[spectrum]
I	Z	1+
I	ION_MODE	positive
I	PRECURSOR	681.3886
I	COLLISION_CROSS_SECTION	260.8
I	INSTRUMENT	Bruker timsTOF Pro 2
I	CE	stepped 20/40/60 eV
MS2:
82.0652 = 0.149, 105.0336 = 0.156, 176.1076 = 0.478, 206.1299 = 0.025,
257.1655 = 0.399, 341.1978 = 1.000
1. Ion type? [2M+H]+
2. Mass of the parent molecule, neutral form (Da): 340.1899
3. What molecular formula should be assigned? C19H24N4O2
4. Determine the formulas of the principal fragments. 341.1978 C19H25N4O2+, 257.1655 C16H21N2O+, 176.1076 C11H14NO+
5. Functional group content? amide; tertiary amine; benzene ring; piperidine; pyrrolidine
6. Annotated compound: N-methyl-N-{8-[(5-methyl-1,3,4-oxadiazol-2-yl)methyl]-8-azabicyclo[3.2.1]octan-3-yl}benzamide
7. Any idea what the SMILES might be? Cc1nnc(CN2C3CCC2CC(N(C)C(=O)c2ccccc2)C3)o1
